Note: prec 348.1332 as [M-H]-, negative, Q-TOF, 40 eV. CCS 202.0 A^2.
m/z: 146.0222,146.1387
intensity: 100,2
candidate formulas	C18H18F3N3O (+0.8 ppm), C12H20FN5O6 (+2.0 ppm), C10H22F3N5O3S (+2.7 ppm); 63 CHNOPSFCl formulas within 10 ppm
formula	C18H18F3N3O
groups	amide; aniline nitrogen; benzene ring; pyridine; piperidine; trifluoromethyl
smiles	O=C(NC1CCCN(c2ccccc2)C1)c1ccncc1C(F)(F)F
